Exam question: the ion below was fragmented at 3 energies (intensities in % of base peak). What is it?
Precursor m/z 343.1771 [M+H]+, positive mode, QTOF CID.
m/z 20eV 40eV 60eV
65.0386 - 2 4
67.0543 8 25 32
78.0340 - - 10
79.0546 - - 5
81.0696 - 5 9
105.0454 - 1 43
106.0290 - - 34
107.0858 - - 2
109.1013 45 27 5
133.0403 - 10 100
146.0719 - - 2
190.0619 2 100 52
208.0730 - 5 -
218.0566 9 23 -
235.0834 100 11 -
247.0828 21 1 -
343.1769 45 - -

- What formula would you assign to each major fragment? 247.0828 C11H11N4O3+, 235.0834 C10H11N4O3+, 218.0566 C10H8N3O3+, 190.0619 C9H8N3O2+, 109.1013 C8H13+, 78.0340 C5H4N+, 67.0543 C5H7+
- Suggest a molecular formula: C18H22N4O3
- Structure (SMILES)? Cn1c(=O)c2ccc(C(=O)NCCC3=CCCCC3)nc2n(C)c1=O
